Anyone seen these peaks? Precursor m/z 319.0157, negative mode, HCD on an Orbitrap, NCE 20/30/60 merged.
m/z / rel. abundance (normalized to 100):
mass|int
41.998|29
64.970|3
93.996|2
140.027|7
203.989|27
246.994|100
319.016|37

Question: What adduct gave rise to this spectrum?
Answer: [M-H]-
Question: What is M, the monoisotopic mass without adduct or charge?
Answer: 320.0234
Question: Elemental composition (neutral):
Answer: C11H13ClN2O5S
Question: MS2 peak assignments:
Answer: 246.994 C8H8ClN2O3S-, 203.989 C7H7ClNO2S-, 41.998 CNO-
Question: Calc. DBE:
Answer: 6
Question: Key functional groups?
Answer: carboxylic acid; amide; sulfonamide; benzene ring; aryl chloride
Question: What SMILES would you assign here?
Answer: C(CC(=O)O)N(C)S(=O)(=O)c1cc(Cl)cc(C(N)=O)c1
